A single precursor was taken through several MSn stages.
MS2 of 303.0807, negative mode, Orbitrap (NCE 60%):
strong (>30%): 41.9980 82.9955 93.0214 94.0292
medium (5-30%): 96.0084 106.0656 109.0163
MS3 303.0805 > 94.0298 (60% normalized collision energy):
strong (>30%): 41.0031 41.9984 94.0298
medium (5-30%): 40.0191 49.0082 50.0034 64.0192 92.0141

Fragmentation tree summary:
C15H15N2O3S- -(C10H11NO2S)-> C5H4NO-
Precursor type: [M-H]-
MolecularFormula: C15H16N2O3S
Best-matching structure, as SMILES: O=C(NCc1cccs1)c1ccnc(OC2CCOC2)c1
